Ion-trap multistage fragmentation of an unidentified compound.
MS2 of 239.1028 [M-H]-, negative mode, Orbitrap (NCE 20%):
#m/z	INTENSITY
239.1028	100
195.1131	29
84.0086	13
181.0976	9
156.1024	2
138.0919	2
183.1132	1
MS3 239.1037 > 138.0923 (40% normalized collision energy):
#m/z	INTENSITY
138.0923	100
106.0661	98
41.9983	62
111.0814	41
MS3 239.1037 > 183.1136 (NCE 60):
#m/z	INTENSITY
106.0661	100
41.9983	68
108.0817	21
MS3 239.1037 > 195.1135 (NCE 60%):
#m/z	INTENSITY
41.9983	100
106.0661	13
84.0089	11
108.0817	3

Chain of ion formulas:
C11H15N2O4- -(C3H3NO3)-> C8H12NO-
C11H15N2O4- -(C2O2)-> C9H15N2O2-
C11H15N2O4- -(CO2)-> C10H15N2O2-
FORMULA: C11H16N2O4
SMILES: O=C1N(CC(=O)O)C(=O)C2(CCCCC2)N1C
